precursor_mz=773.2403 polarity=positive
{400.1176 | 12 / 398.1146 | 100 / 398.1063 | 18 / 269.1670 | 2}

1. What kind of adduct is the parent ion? [2M+Na]+
2. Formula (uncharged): C18H21N3O4S
3. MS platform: Bruker timsTOF Pro 2
4. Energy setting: 40 eV
5. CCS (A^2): 270.6
